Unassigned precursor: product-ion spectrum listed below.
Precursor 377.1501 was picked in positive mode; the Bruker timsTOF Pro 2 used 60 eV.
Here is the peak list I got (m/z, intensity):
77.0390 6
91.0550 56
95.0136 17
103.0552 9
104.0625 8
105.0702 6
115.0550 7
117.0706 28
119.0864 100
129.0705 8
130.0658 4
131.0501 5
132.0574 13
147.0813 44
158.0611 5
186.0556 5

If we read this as [M+H]+, the neutral should be 377.1501 - 1.0073 = 376.1428 Da.
There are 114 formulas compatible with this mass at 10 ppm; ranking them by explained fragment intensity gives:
C15H20N8O2S -0.5 ppm, 100%
C22H20N2O4 +1.4 ppm, 100%
C19H21FN2O5 -1.7 ppm, 100%
Fragment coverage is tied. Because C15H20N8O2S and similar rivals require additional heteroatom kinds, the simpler C22H20N2O4 is chosen (+1.4 ppm; RDBE 14).
Fragment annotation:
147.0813 C10H11O+, loss of C12H10N2O3
119.0864 C9H11+, loss of C13H10N2O4
117.0706 C9H9+, loss of C13H12N2O4
95.0136 C5H3O2+, loss of C17H18N2O2
91.0550 C7H7+, loss of C15H14N2O4; benzyl/tropylium
Cleaved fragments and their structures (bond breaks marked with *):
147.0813 *C1CCOc2c(C)cccc21
95.0136 *C(=O)c1ccco1
91.0550 *c1cccc(C)c1*
Correct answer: N(C(=O)c1ccco1)c1cccc(C(=O)NC2CCOc3c(C)cccc32)c1 with formula C22H20N2O4
